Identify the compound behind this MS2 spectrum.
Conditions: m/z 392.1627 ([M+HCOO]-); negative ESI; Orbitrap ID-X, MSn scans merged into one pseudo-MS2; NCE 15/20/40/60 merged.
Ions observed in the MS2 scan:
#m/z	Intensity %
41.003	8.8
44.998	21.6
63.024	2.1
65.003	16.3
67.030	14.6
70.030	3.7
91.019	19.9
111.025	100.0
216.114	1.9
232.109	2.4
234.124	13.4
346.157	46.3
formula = C18H22FN3O3
smiles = c1cccc(OCCC(=O)NC2CC(Cn3ccnc3)CC2O)c1F
